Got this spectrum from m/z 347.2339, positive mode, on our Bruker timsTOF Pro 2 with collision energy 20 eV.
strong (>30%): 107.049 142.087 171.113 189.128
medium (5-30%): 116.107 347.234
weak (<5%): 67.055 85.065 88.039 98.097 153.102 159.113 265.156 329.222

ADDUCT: [M+H]+
PRECURSOR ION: C20H31N2O3+
DIAGNOSTIC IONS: 107.049 = hydroxybenzyl
FORMULA: C20H30N2O3
RDBE: 7
SMILES: CN(CC1CC(O)C1)C(=O)NCc1ccc(OC2CCCCC2)cc1
